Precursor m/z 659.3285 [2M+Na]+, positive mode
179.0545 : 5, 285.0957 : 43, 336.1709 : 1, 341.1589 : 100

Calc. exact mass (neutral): 318.1692. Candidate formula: C16H22N4O3. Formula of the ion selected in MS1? C32H44N8NaO6+. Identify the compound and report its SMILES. Cn1cnn(CC(=O)NCc2ccccc2OC(C)(C)C)c1=O. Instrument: Bruker timsTOF Pro 2. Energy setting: stepped 20/40/60 eV. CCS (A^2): 254.7.
